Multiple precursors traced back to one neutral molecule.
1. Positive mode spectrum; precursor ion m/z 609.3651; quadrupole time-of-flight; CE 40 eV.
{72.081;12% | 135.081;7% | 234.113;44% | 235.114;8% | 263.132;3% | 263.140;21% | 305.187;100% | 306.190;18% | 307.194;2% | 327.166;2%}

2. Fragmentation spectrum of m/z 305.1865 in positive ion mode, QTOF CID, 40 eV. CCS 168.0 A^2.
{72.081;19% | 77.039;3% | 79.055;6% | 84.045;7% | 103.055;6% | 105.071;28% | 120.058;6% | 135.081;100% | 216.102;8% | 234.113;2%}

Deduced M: 304.1789 from 609.3651 as [2M+H]+, 304.1792 from 305.1865 as [M+H]+.
1. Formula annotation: C17H24N2O3
2. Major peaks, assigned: from the [2M+H]+ precursor, 305.187 C17H25N2O3+, 263.140 C14H19N2O3+, 234.113 C13H16NO3+, 135.081 C9H11O+, 72.081 C4H10N+
3. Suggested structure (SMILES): COc1ccccc1CCNC(=O)C1CC(=O)N(C(C)C)C1
